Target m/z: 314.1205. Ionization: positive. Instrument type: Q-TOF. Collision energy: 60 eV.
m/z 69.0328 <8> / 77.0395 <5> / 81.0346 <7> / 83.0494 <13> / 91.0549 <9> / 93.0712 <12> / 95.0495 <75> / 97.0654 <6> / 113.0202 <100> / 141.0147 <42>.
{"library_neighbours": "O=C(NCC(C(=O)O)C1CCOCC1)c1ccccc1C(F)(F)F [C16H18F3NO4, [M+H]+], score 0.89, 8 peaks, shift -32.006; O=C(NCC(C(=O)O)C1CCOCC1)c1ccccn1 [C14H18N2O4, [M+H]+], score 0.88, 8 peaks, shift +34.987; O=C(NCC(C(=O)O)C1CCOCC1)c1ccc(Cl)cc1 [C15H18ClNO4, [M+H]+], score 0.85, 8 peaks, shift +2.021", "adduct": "[M+H]+", "candidate_formulas": "C13H20ClN5S (+1.4 ppm), C15H17F2NO4 (+2.1 ppm), C15H20FNO3S (-5.0 ppm); 43 CHNOPSFCl formulas within 10 ppm", "formula": "C15H17F2NO4", "precursor_ion": "C15H18F2NO4+", "fragments": "141.0147 C7H3F2O+, 113.0202 C6H3F2+, 97.0654 C6H9O+, 95.0495 C6H7O+, 83.0494 C5H7O+, 69.0328 C4H5O+", "smiles": "O=C(NCC(C(=O)O)C1CCOCC1)c1cc(F)cc(F)c1", "name": "3-[(3,5-difluorophenyl)formamido]-2-(oxan-4-yl)propanoic acid"}
